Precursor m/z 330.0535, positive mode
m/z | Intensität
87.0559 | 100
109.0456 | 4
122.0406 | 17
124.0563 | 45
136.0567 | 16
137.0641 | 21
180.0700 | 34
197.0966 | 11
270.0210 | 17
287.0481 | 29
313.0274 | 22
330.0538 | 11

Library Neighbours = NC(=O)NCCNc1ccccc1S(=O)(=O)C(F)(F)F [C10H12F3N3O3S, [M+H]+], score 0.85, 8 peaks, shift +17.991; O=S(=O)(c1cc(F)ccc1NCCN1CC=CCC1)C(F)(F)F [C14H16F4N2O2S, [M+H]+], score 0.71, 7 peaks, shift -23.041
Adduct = [M+H]+
Neutral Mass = 329.0457
Formula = C10H11F4N3O3S
Groups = sulfone; aniline nitrogen; urea; benzene ring; trifluoromethyl; aryl fluoride
Smiles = FC(F)(F)S(=O)(=O)c1cc(F)ccc1NCCNC(N)=O
Name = {2-[(4-fluoro-2-trifluoromethanesulfonylphenyl)amino]ethyl}urea
Instrument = Bruker timsTOF Pro 2
Collision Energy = 20/40/60 eV combined
Ccs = 160.8
